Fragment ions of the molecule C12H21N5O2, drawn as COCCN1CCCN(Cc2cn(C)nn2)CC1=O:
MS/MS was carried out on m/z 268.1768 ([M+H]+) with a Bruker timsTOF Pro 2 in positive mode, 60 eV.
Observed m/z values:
68.0501 | 0.48 C4H6N+; 70.0662 | 0.37 C4H8N+; 72.0818 | 0.23 C4H10N+; 80.0506 | 0.19 C5H6N+; 81.0456 | 0.19 C4H5N2+; 82.0662 | 0.22 C5H8N+; 84.0812 | 0.11 C5H10N+; 85.0524 | 0.06; 86.0608 | 0.06 C4H8NO+; 88.0760 | 0.07 C4H10NO+; 94.0648 | 0.08 C6H8N+; 95.0612 | 0.27 C5H7N2+; 96.0807 | 0.06 C6H10N+; 97.0773 | 0.09 C5H9N2+; 102.0921 | 1.00 C5H12NO+; 109.0763 | 0.29 C6H9N2+; 110.0849 | 0.13 C6H10N2+; 111.0562 | 0.06 C5H7N2O+; 111.0916 | 0.09 C6H11N2+; 114.0916 | 0.18 C6H12NO+
